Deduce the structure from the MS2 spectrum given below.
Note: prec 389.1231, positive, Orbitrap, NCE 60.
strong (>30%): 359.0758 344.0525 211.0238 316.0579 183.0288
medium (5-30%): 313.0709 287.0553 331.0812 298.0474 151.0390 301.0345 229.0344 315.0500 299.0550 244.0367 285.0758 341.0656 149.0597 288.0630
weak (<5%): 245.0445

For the [M+H]+ case the neutral comes to 389.1231 - 1.0073 = 388.1158 Da.
Candidates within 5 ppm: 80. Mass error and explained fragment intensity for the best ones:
C20H20O8 0.0 ppm, 99%
C16H16F4N4O3 -0.1 ppm, 95%
C14H13FN10O3 +0.5 ppm, 95%
With 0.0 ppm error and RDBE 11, C20H20O8 fits the fragments better than the alternatives.
Peak-by-peak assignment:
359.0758 C18H15O8+, loss of C2H6
341.0656 C18H13O7+, loss of C2H8O
331.0812 C17H15O7+, loss of C3H6O
313.0709 C17H13O6+, loss of C3H8O2
245.0445 C13H9O5+, loss of C7H12O3
How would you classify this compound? Phenylpropanoids and polyketides / Flavonoids
Identified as 3'-Demethylnobiletin (C20H20O8); SMILES: COc1ccc(-c2cc(=O)c3c(OC)c(OC)c(OC)c(OC)c3o2)cc1O
